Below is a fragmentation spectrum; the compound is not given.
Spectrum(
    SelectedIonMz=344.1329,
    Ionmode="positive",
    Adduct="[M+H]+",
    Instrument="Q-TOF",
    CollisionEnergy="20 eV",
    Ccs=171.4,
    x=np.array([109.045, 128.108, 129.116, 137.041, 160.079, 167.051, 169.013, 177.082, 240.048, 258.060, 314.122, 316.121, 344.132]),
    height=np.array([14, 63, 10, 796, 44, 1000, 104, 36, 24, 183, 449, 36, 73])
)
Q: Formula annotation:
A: C16H22FNO4S
Q: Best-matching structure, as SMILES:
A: CC(C(=O)NC(C)(C)C)S(=O)Cc1cc(F)cc2c1OCOC2
Q: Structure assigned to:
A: N-tert-butyl-2-[(6-fluoro-2,4-dihydro-1,3-benzodioxin-8-yl)methanesulfinyl]propanamide
